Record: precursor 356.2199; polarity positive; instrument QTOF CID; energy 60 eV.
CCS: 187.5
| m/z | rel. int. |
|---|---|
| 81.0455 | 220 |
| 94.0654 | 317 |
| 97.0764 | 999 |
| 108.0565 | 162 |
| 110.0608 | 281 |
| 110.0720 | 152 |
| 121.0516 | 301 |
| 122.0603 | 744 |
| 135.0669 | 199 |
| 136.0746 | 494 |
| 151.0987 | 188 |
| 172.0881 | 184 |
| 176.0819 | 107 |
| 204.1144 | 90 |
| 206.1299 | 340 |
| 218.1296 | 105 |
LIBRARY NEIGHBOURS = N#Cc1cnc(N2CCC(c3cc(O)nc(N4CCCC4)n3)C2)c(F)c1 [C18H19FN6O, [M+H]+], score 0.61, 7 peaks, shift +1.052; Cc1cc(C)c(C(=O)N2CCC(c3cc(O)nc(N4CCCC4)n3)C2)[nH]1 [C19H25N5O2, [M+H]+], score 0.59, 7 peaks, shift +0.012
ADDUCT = [M+H]+
FORMULA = C18H25N7O
FRAGMENTS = 206.1299 C11H16N3O+, 151.0987 C7H11N4+, 135.0669 C6H7N4+, 121.0516 C5H5N4+, 81.0455 C4H5N2+
GROUPS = pyrrolidine; pyrimidine
SMILES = CCNc1nccnc1N1CCC(c2cc(O)nc(N3CCCC3)n2)C1
